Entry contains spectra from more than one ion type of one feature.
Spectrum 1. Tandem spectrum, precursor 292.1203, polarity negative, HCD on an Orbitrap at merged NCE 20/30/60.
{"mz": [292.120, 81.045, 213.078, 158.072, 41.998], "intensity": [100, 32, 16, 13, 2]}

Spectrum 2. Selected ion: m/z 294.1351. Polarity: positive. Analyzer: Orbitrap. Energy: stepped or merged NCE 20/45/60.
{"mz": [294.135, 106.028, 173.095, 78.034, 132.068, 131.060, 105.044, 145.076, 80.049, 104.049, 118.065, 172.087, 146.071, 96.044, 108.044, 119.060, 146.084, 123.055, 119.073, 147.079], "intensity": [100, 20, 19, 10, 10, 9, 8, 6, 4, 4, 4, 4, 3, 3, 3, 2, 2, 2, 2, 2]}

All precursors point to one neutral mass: 293.1276 from 292.1203 as [M-H]-, 293.1278 from 294.1351 as [M+H]+.
{"formula": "C16H15N5O", "fragments": "from the [M+H]+ precursor, 173.095 C10H11N3+; 106.028 C6H4NO+; 105.044 C6H5N2+; 80.049 C5H6N+; 78.034 C5H4N+", "smiles": "C(=O)(NCc1ccc(-n2ccnc2C)nc1)c1cccnc1"}
